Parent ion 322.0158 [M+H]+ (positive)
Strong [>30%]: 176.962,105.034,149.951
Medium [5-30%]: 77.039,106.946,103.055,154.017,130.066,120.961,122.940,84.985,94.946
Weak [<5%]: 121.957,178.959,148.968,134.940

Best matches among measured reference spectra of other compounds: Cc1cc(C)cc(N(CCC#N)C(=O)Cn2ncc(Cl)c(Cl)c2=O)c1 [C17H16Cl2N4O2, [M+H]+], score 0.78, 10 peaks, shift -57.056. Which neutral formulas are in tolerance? C11H6F3NO7 (-3.5 ppm), C14H9Cl2N3O2 (+4.2 ppm), C8H9ClF4N3O2P (+8.8 ppm); 79 CHNOPSFCl formulas within 10 ppm. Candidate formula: C14H9Cl2N3O2. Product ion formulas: 176.962 C5H3Cl2N2O+; 130.066 C9H8N+; 77.039 C6H5+. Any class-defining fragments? 77.039 = phenyl. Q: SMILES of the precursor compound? O=c1c(Cl)c(Cl)cnn1Cc1cc(-c2ccccc2)on1. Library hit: 4,5-dichloro-2-[(5-phenyl-1,2-oxazol-3-yl)methyl]-2,3-dihydropyridazin-3-one. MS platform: Bruker timsTOF Pro 2. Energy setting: 40 eV.
